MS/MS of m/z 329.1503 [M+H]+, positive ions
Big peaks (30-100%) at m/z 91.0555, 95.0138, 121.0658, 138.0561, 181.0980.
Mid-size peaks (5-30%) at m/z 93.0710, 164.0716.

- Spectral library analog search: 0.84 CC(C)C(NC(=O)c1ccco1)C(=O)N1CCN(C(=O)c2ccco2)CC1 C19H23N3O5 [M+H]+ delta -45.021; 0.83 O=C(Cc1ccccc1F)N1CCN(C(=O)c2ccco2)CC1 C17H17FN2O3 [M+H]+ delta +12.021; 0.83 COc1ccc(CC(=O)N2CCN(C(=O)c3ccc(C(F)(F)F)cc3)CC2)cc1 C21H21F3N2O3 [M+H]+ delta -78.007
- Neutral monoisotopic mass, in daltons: 328.1423
- Give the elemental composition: C18H20N2O4
- Can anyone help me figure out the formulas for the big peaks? 138.0561 C7H8NO2+; 121.0658 C8H9O+; 91.0555 C7H7+
- functional_groups: amide; methoxy; benzene ring; piperazine; furan
- Tentative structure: COc1ccccc1CC(=O)N1CCN(C(=O)c2ccco2)CC1
- State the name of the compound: 1-[4-(furan-2-carbonyl)piperazin-1-yl]-2-(2-methoxyphenyl)ethan-1-one
- MS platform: Bruker timsTOF Pro 2
- Energy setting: 40 eV
- CCS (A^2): 178.2
